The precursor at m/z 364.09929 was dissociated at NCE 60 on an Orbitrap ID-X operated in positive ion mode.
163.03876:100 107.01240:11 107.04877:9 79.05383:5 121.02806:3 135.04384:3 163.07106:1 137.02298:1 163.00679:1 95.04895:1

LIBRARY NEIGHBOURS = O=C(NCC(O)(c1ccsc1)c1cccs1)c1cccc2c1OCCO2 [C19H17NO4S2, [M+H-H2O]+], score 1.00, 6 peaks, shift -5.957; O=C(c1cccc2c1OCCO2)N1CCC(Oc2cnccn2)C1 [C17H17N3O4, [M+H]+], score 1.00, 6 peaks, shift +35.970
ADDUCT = [M+H-H2O]+
FORMULA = C21H19NO4S
PRECURSOR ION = C21H18NO3S+
FRAGMENTS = 163.03876 C9H7O3+, 107.04877 C7H7O+, 107.01240 C6H3O2+
SMILES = O=C(NCC(O)c1ccc(-c2cccs2)cc1)c1cccc2c1OCCO2
